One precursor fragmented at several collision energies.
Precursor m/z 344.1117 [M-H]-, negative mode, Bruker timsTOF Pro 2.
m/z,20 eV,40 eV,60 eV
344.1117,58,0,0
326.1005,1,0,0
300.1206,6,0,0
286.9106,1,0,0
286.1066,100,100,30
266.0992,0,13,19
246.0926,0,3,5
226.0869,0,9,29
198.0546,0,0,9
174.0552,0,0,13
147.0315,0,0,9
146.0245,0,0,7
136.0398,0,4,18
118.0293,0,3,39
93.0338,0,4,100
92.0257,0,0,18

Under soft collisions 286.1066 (C14H15F3NO2-) leads; under hard collisions 93.0338 (C6H5O-) leads.
fragments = 286.1066 C14H15F3NO2-, 266.0992 C14H14F2NO2-, 226.0869 C14H12NO2-, 174.0552 C10H8NO2-, 136.0398 C7H6NO2-, 118.0293 C7H4NO-, 93.0338 C6H5O-, 92.0257 C6H4O-
formula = C16H18F3NO4
smiles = O=C(O)COc1cccc(C(=O)NC2CCCCC2C(F)(F)F)c1
